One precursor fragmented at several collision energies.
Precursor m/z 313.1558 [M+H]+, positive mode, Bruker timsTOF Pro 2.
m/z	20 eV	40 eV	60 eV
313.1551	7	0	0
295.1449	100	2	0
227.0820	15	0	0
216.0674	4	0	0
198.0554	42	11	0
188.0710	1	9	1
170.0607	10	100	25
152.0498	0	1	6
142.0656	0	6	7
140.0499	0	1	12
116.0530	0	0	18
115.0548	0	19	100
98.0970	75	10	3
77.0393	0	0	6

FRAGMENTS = 295.1449 C18H19N2O2+; 227.0820 C13H11N2O2+; 198.0554 C12H8NO2+; 170.0607 C11H8NO+; 140.0499 C10H6N+; 98.0970 C6H12N+
FORMULA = C18H20N2O3
SMILES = CC1(CO)CCCN1C(=O)c1ccc(Oc2ccccc2)cn1
